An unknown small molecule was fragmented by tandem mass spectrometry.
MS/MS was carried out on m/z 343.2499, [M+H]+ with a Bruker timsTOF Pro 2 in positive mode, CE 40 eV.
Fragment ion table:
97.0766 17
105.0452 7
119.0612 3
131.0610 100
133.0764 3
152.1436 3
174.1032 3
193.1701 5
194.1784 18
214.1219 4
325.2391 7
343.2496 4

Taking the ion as [M+H]+, the neutral mass is 343.2499 - 1.0073 = 342.2426 Da.
14 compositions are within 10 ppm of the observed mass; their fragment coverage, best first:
C20H30N4O +1.9 ppm, 100%
C13H27FN10 +6.4 ppm, 35%
C17H31FN4O2 -1.4 ppm, 29%
Peak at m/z 325.2391: consistent with C20H29N4+ from C20H30N4O, impossible for C13H27FN10.
Most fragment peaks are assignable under C20H30N4O, so it is kept (+1.9 ppm, RDBE 8).
Fragment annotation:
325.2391 C20H29N4+, loss of water (H2O)
194.1784 C12H22N2+, loss of C8H9N2O
193.1701 C12H21N2+, loss of C8H10N2O
174.1032 C10H12N3+, loss of C10H19NO
133.0764 C8H9N2+, loss of C12H22N2O
131.0610 C8H7N2+, loss of C12H24N2O
97.0766 C5H9N2+, loss of C15H22N2O
The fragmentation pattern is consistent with C1CC(C)CCC1(O)CN1CCN(Cc2cn3ccccc3n2)CC1, formula C20H30N4O.
